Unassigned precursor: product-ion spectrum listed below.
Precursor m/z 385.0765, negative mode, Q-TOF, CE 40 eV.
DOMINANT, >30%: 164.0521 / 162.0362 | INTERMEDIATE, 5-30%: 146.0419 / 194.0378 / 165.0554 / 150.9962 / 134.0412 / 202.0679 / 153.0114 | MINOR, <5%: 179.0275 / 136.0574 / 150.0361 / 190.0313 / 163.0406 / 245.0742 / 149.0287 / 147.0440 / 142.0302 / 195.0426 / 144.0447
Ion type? [M-H]-. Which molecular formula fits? C20H16ClFN2O3. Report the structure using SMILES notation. CC(NC(=O)C1CC(=O)Nc2cc(F)ccc21)c1cc2cc(Cl)ccc2o1.
